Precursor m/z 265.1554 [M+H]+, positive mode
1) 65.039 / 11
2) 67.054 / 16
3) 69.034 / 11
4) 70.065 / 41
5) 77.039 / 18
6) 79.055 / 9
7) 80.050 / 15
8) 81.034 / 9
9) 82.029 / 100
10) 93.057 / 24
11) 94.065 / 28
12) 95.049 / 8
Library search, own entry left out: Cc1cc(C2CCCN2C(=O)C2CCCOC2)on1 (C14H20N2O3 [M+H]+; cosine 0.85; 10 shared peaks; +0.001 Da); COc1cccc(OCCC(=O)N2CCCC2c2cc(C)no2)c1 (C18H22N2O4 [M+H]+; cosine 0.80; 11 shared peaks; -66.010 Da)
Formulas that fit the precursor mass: C7H20N8OS (+0.2 ppm), C11H21FN2O4 (-1.6 ppm), C14H20N2O3 (+2.8 ppm), C12H25O4P (-3.5 ppm), C13H25ClO3 (-4.2 ppm); 13 CHNOPSFCl formulas within 10 ppm
Neutral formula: C14H20N2O3
Key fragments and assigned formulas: 94.065 C6H8N+; 82.029 C4H4NO+; 70.065 C4H8N+
Double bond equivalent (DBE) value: 6
Propose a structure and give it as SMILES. Cc1cc(C2CCCN2C(=O)C2CCOC2C)on1
Which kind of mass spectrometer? Bruker timsTOF Pro 2
CE: 60 eV
Collision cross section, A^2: 158.5
